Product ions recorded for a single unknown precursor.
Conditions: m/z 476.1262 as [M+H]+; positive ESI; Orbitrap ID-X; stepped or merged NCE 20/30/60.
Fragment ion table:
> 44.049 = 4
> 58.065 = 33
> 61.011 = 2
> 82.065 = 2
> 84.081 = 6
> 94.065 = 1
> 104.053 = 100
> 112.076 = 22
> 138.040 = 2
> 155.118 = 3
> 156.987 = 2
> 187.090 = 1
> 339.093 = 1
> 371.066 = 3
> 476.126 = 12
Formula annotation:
C20H30ClN3O2S3
Please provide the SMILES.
CN(C)CCSSCCNC(=O)C1CCN(C(=O)CSc2ccc(Cl)cc2)CC1
Compound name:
6H05
